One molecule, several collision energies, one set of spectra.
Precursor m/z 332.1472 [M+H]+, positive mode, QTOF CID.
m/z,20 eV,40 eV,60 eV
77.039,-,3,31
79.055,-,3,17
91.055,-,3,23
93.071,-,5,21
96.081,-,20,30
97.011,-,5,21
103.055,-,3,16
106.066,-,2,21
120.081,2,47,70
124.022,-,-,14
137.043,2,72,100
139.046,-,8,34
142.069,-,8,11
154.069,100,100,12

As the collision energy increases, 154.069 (C8H12NS+) gives way to 137.043 (C8H9S+) as the dominant ion.
Main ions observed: 154.069 C8H12NS+; 142.069 C7H12NS+; 139.046 C7H9NS+; 137.043 C8H9S+; 124.022 C6H6NS+
Which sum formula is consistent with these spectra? C14H25N3O2S2
Candidate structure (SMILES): CCS(=O)(=O)N1CCN(Cc2cnc(C(C)(C)C)s2)CC1
Title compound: 1-[(2-tert-butyl-1,3-thiazol-5-yl)methyl]-4-(ethanesulfonyl)piperazine
